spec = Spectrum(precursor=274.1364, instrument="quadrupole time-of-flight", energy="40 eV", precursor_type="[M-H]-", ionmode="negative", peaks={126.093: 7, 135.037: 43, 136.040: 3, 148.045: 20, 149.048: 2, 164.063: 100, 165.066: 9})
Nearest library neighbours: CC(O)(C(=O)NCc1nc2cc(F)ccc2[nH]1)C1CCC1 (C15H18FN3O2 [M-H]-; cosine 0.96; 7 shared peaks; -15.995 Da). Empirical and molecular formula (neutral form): C15H18FN3O. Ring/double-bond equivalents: 8. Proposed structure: O=C(CCCC1CC1)NCc1nc2c(F)cccc2[nH]1.
